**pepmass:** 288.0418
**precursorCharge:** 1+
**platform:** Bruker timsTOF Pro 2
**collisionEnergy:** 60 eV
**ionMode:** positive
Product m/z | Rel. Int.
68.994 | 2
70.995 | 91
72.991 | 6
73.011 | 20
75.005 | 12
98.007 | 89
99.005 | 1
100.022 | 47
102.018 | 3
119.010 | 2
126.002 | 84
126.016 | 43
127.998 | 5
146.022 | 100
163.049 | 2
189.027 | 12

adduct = [M+H]+
formula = C11H8F3N3OS
smiles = Cc1ncsc1C(=O)Nc1cc(C(F)(F)F)ccn1
